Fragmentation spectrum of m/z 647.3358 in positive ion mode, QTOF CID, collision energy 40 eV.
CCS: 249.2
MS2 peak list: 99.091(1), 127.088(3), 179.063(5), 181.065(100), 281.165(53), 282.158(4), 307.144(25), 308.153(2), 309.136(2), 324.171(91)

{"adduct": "[2M+H]+", "neutral_mass": "323.1634", "formula": "C19H21N3O2", "smiles": "NC(=O)N1CCCN(C(=O)c2ccc(-c3ccccc3)cc2)CC1"}
